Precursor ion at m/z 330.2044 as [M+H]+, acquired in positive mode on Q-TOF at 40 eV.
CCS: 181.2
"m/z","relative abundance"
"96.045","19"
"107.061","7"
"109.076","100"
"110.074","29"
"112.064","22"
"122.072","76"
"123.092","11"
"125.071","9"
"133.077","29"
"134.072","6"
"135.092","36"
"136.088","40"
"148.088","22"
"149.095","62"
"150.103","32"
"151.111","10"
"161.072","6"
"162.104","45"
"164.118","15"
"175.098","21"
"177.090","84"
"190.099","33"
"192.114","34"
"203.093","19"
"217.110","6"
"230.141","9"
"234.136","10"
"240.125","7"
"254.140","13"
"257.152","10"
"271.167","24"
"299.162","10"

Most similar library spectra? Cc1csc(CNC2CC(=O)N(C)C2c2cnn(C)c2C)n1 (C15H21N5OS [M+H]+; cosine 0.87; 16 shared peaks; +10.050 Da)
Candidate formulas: C16H23N7O (+2.2 ppm), C10H25F2N7O3 (-4.8 ppm), C13H29F2N3O2S (+6.9 ppm), C10H28ClN7O3 (+8.8 ppm); 23 CHNOPSFCl formulas within 10 ppm
Formula: C16H23N7O
Inferred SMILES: Cc1c(C2C(NCc3nc(C4CC4)n[nH]3)CC(=O)N2C)cnn1C
